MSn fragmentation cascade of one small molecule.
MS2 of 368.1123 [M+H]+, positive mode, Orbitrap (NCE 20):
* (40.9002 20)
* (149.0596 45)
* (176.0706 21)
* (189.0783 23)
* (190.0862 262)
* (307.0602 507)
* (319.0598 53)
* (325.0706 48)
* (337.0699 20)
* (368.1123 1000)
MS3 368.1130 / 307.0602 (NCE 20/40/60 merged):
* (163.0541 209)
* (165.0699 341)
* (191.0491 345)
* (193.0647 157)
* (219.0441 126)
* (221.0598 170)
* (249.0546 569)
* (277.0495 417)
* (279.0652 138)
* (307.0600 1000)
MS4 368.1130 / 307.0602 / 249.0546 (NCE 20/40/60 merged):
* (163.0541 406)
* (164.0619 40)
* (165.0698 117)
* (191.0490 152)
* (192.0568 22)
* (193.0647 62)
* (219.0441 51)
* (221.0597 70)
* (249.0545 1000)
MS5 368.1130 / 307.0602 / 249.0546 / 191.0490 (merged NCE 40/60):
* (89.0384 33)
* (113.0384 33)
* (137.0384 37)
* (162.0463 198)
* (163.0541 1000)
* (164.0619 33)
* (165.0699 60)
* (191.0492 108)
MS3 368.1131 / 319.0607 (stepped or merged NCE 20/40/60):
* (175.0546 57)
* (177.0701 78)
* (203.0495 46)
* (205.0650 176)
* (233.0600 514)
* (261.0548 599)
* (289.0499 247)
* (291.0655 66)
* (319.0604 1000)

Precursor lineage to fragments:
C20H18NO6+, minus C2H7NO gives C18H11O5+, minus C2H2O2 gives C16H9O3+, minus C2H2O2 gives C14H7O+
C20H18NO6+, minus CH7NO gives C19H11O5+
1. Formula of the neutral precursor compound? C20H17NO6
2. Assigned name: bicuculline
3. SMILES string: O1COc2cc3c(cc21)C(C1OC(=O)c2c1ccc1c2OCO1)N(C)CC3
